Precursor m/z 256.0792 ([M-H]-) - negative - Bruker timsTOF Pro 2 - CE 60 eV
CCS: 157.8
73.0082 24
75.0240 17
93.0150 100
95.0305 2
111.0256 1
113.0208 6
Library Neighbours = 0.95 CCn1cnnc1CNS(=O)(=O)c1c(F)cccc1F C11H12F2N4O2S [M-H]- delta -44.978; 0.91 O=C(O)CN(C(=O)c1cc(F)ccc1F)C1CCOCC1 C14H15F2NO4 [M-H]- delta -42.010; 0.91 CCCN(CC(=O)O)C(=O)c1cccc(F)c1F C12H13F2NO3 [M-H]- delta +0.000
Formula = C12H13F2NO3
Precursor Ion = C12H12F2NO3-
Fragments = 113.0208 C6H3F2-; 93.0150 C6H2F-; 75.0240 C6H3-; 73.0082 C6H-
Smiles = C(C)(C)C(NC(=O)c1c(F)cccc1F)C(=O)O
